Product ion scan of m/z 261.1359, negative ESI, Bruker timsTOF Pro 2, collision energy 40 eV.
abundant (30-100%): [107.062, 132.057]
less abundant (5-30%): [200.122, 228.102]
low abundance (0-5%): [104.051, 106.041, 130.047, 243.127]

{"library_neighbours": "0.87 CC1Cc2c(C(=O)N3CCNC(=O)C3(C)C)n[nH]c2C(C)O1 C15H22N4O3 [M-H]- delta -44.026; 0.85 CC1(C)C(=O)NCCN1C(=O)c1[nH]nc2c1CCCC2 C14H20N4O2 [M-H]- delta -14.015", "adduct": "[M-H]-", "formula": "C13H18N4O2", "neutral_losses": "H2O (water) to 243.127", "name": "4-{1H,4H,5H,6H-cyclopenta[c]pyrazole-3-carbonyl}-3,3-dimethylpiperazin-2-one", "smiles": "n1[nH]c2c(c1C(=O)N1CCNC(=O)C1(C)C)CCC2"}
